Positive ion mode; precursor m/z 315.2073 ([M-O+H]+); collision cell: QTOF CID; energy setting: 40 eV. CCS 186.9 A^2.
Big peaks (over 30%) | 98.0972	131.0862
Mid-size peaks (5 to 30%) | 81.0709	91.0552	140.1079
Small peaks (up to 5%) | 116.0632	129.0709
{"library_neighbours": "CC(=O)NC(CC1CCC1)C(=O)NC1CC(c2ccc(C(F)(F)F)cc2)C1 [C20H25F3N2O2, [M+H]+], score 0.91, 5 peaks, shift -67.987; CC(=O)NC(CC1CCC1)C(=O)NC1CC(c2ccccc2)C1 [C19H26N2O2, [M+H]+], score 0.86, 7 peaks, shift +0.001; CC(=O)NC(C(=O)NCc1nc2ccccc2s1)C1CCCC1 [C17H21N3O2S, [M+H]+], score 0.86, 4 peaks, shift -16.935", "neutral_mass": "330.1943", "formula": "C19H26N2O3", "precursor_ion": "C19H27N2O2+", "fragments": "140.1079 C8H14NO+, 131.0862 C10H11+, 129.0709 C10H9+, 116.0632 C9H8+, 98.0972 C6H12N+, 91.0552 C7H7+, 81.0709 C6H9+", "diagnostic_ions": "91.0552 = benzyl/tropylium", "smiles": "c1ccc(C2CC2CNC(=O)C(=O)N(C)CC2CCCC2O)cc1"}
